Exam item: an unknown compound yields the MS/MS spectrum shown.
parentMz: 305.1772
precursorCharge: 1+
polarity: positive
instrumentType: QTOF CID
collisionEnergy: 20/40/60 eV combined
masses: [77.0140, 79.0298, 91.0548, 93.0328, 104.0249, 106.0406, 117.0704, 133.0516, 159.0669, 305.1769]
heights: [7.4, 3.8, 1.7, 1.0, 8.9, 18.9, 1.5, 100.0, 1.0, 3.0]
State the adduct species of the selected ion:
[M+H]+
Molecular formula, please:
C19H20N4
Report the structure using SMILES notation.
c1nc(C#N)cnc1N1CC2(CCCCC2)C1c1ccccc1
